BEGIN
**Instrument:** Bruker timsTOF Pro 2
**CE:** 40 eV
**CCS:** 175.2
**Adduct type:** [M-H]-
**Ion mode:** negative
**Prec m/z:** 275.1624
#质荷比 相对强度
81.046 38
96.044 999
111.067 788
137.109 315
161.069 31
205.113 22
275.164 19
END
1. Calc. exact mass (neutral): 276.1699
2. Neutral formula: C13H20N6O
3. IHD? 7
4. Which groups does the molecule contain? amide, pyrazole
5. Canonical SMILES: Cc1nc(NC(=O)c2cnn(CC(C)C)c2C)n(C)n1
